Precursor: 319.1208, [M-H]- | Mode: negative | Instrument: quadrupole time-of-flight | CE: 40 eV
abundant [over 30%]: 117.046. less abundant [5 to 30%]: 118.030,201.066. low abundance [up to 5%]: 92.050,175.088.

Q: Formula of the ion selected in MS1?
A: C18H15N4O2-
Q: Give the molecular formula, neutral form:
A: C18H16N4O2
Q: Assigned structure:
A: c1(NC(=O)c2n[nH]c3ccccc23)cccc(C(=O)NC2CC2)c1
